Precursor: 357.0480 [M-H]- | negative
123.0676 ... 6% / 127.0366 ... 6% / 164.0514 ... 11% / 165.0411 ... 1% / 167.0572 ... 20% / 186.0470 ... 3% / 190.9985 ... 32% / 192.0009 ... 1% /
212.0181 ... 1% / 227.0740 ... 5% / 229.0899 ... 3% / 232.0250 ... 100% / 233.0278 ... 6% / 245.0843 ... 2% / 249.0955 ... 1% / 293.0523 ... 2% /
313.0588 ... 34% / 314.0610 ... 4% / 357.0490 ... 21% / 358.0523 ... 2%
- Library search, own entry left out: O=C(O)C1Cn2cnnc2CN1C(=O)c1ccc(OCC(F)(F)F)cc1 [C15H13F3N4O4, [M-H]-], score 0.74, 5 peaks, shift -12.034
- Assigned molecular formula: C13H12F2N4O4S
- Fragment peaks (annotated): 313.0588 C12H11F2N4O2S-, 232.0250 C9H8F2NO2S-, 190.9985 C7H5F2O2S-, 167.0572 C6H7N4O2-, 127.0366 C7H5F2-, 123.0676 C5H7N4-
- Structure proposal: O=C(O)C1Cn2cnnc2CN1S(=O)(=O)Cc1ccc(F)cc1F
- Instrument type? Bruker timsTOF Pro 2
- Collision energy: 20 eV
- Collision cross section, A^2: 171.5
